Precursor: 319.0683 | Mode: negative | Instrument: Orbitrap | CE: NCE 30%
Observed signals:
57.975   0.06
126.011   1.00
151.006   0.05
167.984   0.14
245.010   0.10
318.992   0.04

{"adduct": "[M-H]-", "formula": "C16H17ClN2OS", "smiles": "COc1ccc(CCNC(=S)Nc2cccc(Cl)c2)cc1"}
